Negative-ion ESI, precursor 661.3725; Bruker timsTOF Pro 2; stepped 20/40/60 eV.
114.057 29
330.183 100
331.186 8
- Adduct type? [2M-H]-
- Neutral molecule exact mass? 331.1896
- Predicted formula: C18H25N3O3
- Main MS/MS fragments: 330.183 C18H24N3O3-, 114.057 C5H8NO2-
- SMILES: O=C(O)C1CCCN1C(=O)CCN1CCN(c2ccccc2)CC1
